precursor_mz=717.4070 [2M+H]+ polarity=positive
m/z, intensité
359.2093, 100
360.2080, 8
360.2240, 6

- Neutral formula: C19H26N4O3
- Formula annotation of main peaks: 359.2093 C19H27N4O3+
- Instrument: Bruker timsTOF Pro 2
- Energy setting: 20 eV
- CCS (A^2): 265.3
